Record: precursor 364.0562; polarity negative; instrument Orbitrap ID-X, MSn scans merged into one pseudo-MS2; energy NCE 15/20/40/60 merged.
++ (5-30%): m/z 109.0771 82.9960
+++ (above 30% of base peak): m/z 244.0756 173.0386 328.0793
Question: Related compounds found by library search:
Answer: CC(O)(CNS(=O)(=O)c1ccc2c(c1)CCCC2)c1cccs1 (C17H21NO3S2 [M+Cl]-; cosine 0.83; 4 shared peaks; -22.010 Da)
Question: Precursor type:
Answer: [M+Cl]-
Question: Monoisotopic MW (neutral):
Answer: 329.0868
Question: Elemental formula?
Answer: C13H19N3O3S2
Question: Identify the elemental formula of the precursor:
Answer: C13H19ClN3O3S2-
Question: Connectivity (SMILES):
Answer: Cc1nn(C)c(C)c1S(=O)(=O)NCC(C)(O)c1cccs1
